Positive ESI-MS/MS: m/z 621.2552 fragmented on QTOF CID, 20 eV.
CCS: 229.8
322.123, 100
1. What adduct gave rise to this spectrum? [2M+Na]+
2. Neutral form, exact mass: 299.1333
3. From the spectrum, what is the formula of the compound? C15H19F2NO3
4. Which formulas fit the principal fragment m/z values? 322.123 C15H19F2NNaO3+
